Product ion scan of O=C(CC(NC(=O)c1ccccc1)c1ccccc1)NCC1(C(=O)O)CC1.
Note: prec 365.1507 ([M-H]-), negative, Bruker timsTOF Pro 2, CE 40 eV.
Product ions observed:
HIGH, above 30% of base peak:
114.056 [C5H8NO2-], 146.062 [C9H8NO-], 244.099 [C14H14NO3-]
MID, 5-30%:
103.055 [C8H7-], 120.046 [C7H6NO-]
LOW, below 5%:
143.087, 200.108 [C13H14NO-]
CCS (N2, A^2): 187.0
